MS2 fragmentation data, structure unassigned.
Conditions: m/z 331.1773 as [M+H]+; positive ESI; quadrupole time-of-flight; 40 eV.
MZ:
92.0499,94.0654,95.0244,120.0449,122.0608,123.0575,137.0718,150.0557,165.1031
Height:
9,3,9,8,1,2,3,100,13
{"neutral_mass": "330.1692", "precursor_ion": "C17H23N4O3+", "fragments": "165.1031 C9H13N2O+, 150.0557 C8H8NO2+, 120.0449 C7H6NO+, 95.0244 C4H3N2O+, 92.0499 C6H6N+", "formula": "C17H22N4O3", "rdbe": "9", "groups": "amide, methoxy, pyridine, pyrazole", "smiles": "CCn1nccc1C1OCCC1NC(=O)c1ccc(C)nc1OC", "name": "N-[(2S,3S)-2-(1-ethyl-1H-pyrazol-5-yl)oxolan-3-yl]-2-methoxy-6-methylpyridine-3-carboxamide"}
